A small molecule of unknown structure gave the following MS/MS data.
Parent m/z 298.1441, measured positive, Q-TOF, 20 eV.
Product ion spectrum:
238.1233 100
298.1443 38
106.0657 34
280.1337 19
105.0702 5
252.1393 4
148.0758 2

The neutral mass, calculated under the [M+H]+ assumption, is 298.1441 - 1.0073 = 297.1368 Da.
26 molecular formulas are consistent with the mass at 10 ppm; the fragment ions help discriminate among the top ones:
C18H19NO3 +1.1 ppm, 100%
C13H20ClN5O +4.0 ppm, 98%
C12H20N5O2P +4.6 ppm, 98%
Equal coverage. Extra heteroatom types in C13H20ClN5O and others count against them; C18H19NO3 stands (+1.1 ppm, RDBE 10).
Main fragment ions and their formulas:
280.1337 C18H18NO2+, loss of water (H2O)
252.1393 C17H18NO+, loss of formic acid (or H2O + CO) (CH2O2)
238.1233 C16H16NO+, loss of acetic acid (C2H4O2)
106.0657 C7H8N+, loss of C11H12O3
105.0702 C8H9+, loss of C10H11NO3
Parts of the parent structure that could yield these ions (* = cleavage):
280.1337 *C(=O)CCc1ccc(NC(=O)Cc2ccc(C)cc2)cc1
252.1393 *CCc1ccc(NC(=O)Cc2ccc(C)cc2)cc1
238.1233 *Cc1ccc(NC(=O)Cc2ccc(C)cc2)cc1
106.0657 *Cc1ccc(N*)cc1
Candidate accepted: Cc1ccc(CC(=O)Nc2ccc(CCC(=O)O)cc2)cc1, C18H19NO3.
